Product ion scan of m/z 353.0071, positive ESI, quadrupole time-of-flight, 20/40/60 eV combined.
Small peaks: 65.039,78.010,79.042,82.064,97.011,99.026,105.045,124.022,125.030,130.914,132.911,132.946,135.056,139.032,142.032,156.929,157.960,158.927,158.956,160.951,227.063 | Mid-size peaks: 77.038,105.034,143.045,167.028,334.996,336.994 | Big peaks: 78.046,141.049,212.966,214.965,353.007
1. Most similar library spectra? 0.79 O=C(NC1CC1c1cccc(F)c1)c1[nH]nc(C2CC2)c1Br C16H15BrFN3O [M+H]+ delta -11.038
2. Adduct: [M+H]+
3. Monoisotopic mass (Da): 351.9993
4. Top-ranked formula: C13H13BrN4OS
5. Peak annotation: 334.996 C13H12BrN4S+; 212.966 C7H6BrN2O+; 141.049 C6H9N2S+
6. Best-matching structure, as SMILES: O=C(Nc1nc2c(s1)CCC2)c1[nH]nc(C2CC2)c1Br
